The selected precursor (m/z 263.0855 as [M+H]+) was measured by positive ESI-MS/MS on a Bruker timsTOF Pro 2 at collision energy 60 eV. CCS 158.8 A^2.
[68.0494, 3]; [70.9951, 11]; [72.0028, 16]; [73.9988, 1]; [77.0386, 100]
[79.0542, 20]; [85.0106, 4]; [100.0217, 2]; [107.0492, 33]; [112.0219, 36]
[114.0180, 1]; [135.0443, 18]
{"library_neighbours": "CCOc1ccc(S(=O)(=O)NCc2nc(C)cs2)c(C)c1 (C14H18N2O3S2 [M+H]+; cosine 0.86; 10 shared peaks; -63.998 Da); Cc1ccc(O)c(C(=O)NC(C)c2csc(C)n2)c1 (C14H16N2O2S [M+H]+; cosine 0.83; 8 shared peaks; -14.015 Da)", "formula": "C13H14N2O2S", "fragments": "135.0443 C8H7O2+, 112.0219 C5H6NS+, 107.0492 C7H7O+, 79.0542 C6H7+, 77.0386 C6H5+", "diagnostic_ions": "77.0386 = phenyl", "smiles": "Cc1ccc(O)c(C(=O)NCc2nc(C)cs2)c1"}
